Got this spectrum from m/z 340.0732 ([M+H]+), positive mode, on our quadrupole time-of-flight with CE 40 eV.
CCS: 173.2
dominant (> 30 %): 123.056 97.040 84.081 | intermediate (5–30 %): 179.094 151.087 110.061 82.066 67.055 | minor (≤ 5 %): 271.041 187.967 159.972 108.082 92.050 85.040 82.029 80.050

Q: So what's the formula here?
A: C14H15Cl2N5O
Q: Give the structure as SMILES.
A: O=C(Nc1cccc(Cl)c1Cl)N1CCCC(n2ccnn2)C1
